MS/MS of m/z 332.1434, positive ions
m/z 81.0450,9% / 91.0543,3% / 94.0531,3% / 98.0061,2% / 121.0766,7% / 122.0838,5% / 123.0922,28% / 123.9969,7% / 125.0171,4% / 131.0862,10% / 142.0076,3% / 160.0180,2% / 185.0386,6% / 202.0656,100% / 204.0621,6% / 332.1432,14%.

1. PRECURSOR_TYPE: [M+H]+
2. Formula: C17H21N3O2S
3. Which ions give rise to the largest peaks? 131.0862 C10H11+; 123.0922 C7H11N2+; 81.0450 C4H5N2+
4. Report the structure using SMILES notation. Cc1ccc2c(c1)CCC2NS(=O)(=O)c1cnn2c1CCCC2
5. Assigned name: N-(5-methyl-2,3-dihydro-1H-inden-1-yl)-4H,5H,6H,7H-pyrazolo[1,5-a]pyridine-3-sulfonamide
6. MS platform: Bruker timsTOF Pro 2
7. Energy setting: 20/40/60 eV combined
8. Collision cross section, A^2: 173.9
